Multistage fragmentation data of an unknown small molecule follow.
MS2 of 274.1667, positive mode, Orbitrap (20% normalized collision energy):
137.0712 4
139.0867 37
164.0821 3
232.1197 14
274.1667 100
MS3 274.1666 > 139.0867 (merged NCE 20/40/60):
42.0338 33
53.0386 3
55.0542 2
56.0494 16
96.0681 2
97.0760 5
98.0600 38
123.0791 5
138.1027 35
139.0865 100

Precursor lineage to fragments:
C14H20N5O+ -(C7H9N3)-> C7H11N2O+
Q: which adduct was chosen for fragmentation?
[M+H]+
Suggest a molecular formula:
C14H19N5O
SMILES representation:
CCc1cc(NC(=O)c2ccnn2C(C)C)nc(C)n1
